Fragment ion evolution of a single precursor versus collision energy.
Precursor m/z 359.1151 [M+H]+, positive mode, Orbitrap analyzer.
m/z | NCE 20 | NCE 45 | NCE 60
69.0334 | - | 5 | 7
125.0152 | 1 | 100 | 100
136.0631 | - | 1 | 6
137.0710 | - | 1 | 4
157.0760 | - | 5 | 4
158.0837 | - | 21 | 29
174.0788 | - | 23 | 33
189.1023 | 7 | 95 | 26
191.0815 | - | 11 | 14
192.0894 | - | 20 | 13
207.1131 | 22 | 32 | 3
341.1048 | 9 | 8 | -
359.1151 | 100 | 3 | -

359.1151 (C19H20ClN2O3+) rules the low-energy spectrum, and 125.0152 (C7H6Cl+) rules the high-energy one.
Which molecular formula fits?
C19H19ClN2O3
Propose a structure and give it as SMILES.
c1(CC(=O)Nc2ccc(OC)c(N3CCCC3=O)c2)ccc(Cl)cc1
